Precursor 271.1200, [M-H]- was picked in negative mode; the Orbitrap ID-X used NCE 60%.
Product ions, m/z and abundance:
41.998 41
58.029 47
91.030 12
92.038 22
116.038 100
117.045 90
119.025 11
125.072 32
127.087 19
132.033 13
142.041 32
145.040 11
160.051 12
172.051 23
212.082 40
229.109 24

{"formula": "C14H16N4O2", "fragments": "212.082 C12H10N3O-, 117.045 C7H5N2-, 116.038 C7H4N2-, 58.029 C2H4NO-, 41.998 CNO-", "smiles": "C1C(NC(C)=O)CCN1C(=O)c1ccc2nc[nH]c2c1", "name": "N-[1-(1H-1,3-benzodiazole-5-carbonyl)pyrrolidin-3-yl]acetamide"}
